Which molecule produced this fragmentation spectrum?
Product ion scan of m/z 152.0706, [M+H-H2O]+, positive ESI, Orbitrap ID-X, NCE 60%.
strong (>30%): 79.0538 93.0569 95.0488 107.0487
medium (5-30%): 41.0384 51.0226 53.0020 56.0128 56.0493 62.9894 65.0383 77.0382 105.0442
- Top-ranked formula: C8H11NO3
- Predicted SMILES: N(C(=O)C1(C(=O)O)CC1)C1CC1
- Title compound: 1-(cyclopropylcarbamoyl)cyclopropane-1-carboxylic acid
